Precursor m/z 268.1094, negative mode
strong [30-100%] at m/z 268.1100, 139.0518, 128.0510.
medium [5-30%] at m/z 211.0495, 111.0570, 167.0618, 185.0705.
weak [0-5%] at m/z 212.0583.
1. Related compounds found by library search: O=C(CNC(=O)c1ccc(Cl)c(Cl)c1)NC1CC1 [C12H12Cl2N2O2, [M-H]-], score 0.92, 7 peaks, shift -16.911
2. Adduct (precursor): [M-H]-
3. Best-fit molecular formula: C15H15N3O2
4. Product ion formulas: 167.0618 C11H7N2-; 139.0518 C6H7N2O2-; 128.0510 C9H6N-; 111.0570 C5H7N2O-
5. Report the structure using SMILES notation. C=CCNC(=O)CNC(=O)c1ccnc2ccccc12
6. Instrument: Bruker timsTOF Pro 2
7. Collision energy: 20 eV
8. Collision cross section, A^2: 174.4
